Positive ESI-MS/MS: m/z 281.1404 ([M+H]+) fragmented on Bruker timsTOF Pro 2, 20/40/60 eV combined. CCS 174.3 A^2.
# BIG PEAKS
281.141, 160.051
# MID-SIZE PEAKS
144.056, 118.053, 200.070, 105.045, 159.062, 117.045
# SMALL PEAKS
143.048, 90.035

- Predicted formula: C16H16N4O
- Which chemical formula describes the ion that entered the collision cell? C16H17N4O+
- Rings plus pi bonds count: 11
- Give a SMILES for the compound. c1cc(-c2noc(C3CC34CCCC4)n2)c2cc[nH]c2n1
